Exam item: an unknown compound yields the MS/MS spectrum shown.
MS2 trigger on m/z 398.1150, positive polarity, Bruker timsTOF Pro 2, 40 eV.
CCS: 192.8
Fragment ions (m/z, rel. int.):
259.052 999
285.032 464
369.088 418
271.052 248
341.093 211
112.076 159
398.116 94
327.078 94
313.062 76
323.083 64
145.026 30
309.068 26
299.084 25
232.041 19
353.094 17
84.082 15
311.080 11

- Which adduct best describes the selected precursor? [M+H]+
- Empirical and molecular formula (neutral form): C18H18F3N3O2S
- Compound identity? 3-methyl-N-{4-methyl-5-[(2,3,4-trifluorophenyl)methyl]-1,3-thiazol-2-yl}-6-oxopiperidine-3-carboxamide
- SMILES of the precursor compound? O=C(Nc1nc(C)c(Cc2ccc(F)c(F)c2F)s1)C1(C)CCC(=O)NC1
